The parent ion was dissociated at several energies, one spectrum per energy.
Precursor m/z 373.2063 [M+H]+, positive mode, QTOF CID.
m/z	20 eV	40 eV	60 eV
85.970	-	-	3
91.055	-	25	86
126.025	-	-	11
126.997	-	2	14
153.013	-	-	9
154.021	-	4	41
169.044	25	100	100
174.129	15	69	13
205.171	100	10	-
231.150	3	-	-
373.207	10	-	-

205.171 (C13H21N2+) is most intense at low collision energy but is overtaken by 169.044 (C7H9N2OS+) at high collision energy.
- Formula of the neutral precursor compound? C20H28N4OS
- Identify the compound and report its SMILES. c1ccccc1CN1CCC(N(C)C(=O)Nc2ncc(C(C)C)s2)CC1
